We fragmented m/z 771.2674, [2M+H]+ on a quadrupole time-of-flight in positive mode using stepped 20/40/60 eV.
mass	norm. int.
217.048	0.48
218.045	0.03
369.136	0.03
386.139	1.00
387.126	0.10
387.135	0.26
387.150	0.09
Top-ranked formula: C22H18F3NO2
